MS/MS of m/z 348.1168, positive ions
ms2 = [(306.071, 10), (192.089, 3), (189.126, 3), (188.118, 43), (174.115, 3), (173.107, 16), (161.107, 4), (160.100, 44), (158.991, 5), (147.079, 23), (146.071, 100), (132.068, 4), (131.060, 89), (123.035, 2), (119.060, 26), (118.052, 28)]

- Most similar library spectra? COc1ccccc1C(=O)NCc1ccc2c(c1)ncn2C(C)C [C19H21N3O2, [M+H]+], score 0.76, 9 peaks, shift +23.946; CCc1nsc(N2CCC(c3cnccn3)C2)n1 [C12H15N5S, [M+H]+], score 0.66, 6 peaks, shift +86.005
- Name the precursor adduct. [M+H]+
- What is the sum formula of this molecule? C17H18FN3O2S
- What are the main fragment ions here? 188.118 C11H14N3+; 160.100 C10H12N2+; 146.071 C8H8N3+; 131.060 C8H7N2+; 118.052 C7H6N2+
- Which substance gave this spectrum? 4-FLUORO-N-[(1-PROPYL-1H-1,3-BENZODIAZOL-5-YL)METHYL]BENZENE-1-SULFONAMIDE
- Can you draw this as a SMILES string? CCCn1cnc2cc(CNS(=O)(=O)c3ccc(F)cc3)ccc21
- Instrument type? Orbitrap ID-X
- Collision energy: NCE 60
